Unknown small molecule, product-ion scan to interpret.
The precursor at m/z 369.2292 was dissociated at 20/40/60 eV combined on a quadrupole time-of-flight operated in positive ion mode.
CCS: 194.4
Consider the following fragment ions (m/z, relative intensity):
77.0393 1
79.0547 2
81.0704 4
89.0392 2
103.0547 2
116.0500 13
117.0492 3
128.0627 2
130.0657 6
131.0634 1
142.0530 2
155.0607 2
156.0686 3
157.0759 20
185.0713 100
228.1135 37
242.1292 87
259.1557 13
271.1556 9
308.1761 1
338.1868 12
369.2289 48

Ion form [M+H]+; neutral M computed as 369.2292 - 1.0073 = 368.2219.
Formula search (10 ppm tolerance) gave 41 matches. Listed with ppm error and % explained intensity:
C21H28N4O2 +1.9 ppm, 99%
C16H29ClN8 +4.2 ppm, 90%
C14H33FN6S2 +7.4 ppm, 78%
The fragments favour C21H28N4O2 (+1.9 ppm; RDBE 10).
Assign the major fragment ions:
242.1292 C14H16N3O+, loss of C7H13NO
228.1135 C13H14N3O+, loss of C8H15NO
185.0713 C11H9N2O+, loss of C10H20N2O
157.0759 C10H9N2+, loss of C11H20N2O2
116.0500 C8H6N+, loss of C13H23N3O2
Cleavage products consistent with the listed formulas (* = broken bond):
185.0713 *C(=O)c1ccc(-n2ccc(C)n2)cc1
157.0759 *c1ccc(-n2ccc(C)n2)cc1
Candidate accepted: Cc1ccn(-c2ccc(C(=O)N3CCN(C)C4(CCOCC4)CC3)cc2)n1, C21H28N4O2.
